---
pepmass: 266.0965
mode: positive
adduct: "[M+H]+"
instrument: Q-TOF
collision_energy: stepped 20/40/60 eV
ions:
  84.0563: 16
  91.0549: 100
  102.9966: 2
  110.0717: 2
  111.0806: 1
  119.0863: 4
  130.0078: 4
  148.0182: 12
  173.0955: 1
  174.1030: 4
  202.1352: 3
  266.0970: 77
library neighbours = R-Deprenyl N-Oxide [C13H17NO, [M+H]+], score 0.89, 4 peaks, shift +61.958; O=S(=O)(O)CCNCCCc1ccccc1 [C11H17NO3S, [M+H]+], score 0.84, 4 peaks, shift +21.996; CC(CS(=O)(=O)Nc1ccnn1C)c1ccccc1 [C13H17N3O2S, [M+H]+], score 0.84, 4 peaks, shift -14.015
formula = C12H15N3O2S
precursor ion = C12H16N3O2S+
smiles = Cn1cnnc1S(=O)(=O)CCCc1ccccc1
